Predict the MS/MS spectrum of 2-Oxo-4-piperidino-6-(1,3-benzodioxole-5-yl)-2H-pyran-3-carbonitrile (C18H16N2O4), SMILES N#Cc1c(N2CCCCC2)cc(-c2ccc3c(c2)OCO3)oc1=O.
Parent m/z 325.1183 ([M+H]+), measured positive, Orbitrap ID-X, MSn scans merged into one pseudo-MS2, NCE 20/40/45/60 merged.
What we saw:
|m/e|rel. int.|
|---:|---:|
|325.1181|999|
|297.1234|53|
|297.0869|58|
|282.0761|27|
|203.0810|27|
|175.0865|122|
|175.0501|40|
|149.0230|686|
|139.0386|33|
|135.0438|69|
|131.0488|123|
|121.0282|189|
|103.0541|224|
|95.0490|63|
|84.0803|25|
|82.0647|32|
|80.0490|27|
|77.0385|101|
|65.0385|473|
|51.0229|41|
